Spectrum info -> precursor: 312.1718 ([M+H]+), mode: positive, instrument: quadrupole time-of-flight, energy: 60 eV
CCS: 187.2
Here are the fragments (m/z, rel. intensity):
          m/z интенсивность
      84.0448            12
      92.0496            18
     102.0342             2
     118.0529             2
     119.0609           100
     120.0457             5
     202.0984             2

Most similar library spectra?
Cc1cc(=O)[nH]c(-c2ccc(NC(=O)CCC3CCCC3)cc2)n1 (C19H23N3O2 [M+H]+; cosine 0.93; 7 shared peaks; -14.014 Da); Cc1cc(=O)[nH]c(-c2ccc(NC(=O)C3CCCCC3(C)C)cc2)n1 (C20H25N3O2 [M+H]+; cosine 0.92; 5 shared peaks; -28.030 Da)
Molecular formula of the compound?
C18H21N3O2
From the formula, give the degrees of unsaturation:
10
Best-matching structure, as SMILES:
C1CCC(CC(=O)Nc2ccc(-c3nc(C)cc(=O)[nH]3)cc2)C1
